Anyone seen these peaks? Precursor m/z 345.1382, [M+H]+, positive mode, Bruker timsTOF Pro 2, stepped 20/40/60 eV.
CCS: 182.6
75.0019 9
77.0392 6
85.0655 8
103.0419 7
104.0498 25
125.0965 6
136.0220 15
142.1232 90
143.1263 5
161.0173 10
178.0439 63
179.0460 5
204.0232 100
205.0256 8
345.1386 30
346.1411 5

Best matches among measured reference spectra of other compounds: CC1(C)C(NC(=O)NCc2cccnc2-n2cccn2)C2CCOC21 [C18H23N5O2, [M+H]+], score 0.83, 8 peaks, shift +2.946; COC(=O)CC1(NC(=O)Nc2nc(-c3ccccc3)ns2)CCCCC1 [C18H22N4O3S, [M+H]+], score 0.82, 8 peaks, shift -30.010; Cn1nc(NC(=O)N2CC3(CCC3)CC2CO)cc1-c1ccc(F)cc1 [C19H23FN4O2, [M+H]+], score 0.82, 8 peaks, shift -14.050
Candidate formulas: C17H20N4O2S (+0.7 ppm), C14H18F2N4O4 (+3.8 ppm), C13H22F2O8 (+7.7 ppm), C11H20ClF3N6O (-8.7 ppm); 72 CHNOPSFCl formulas within 10 ppm
Which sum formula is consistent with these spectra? C17H20N4O2S
Identify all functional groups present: urea, benzene ring
What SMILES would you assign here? O=C(Nc1nnc(-c2ccccc2)s1)NC1(C2CCCCO2)CC1
